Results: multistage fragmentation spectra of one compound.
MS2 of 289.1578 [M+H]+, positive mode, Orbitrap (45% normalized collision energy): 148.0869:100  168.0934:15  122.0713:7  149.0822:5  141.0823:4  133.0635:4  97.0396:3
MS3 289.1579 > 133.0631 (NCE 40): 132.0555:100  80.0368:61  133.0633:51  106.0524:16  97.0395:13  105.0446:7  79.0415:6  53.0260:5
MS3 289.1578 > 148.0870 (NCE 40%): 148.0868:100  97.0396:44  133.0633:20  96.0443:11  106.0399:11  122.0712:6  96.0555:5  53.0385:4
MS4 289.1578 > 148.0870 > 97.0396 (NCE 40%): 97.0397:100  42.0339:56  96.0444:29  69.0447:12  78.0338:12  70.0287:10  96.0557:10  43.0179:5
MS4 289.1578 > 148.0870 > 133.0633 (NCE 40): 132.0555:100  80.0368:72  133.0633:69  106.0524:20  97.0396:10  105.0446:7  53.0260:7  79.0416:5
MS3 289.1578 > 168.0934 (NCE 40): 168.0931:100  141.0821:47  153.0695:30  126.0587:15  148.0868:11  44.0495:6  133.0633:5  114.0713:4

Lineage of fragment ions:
C14H18FN6+ -(C6H8FN3)-> C8H10N3+ -(CH3)-> C7H7N3+
C14H18FN6+ -(C6H7N3)-> C8H11FN3+
1. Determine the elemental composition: C14H17FN6
2. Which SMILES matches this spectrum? Fc1c(CC)ncnc1N1CCN(c2ncccn2)CC1
